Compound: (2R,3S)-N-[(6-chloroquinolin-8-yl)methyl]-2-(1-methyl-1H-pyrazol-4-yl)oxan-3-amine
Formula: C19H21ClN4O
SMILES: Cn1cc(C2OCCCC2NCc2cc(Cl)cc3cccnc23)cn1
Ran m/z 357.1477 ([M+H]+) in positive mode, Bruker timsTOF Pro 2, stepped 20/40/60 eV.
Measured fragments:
95.0607:490 109.0765:90 137.0717:138 141.0578:55 165.1032:999 176.0269:148 193.0536:166 357.1485:79
